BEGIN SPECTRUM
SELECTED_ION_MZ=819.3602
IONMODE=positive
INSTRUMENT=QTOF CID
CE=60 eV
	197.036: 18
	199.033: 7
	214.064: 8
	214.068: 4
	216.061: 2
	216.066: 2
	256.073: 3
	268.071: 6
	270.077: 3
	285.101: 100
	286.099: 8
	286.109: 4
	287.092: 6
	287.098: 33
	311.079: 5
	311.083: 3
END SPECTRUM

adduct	[2M+H]+
formula	C20H28ClN3O4
fragments	311.079 C14H16ClN2O4+, 285.101 C13H18ClN2O3+, 256.073 C12H15ClNO3+, 214.064 C10H13ClNO2+
smiles	O=C(CCNC(=O)NC1CCCCC1)NCCc1cc(Cl)c2c(c1)OCCO2
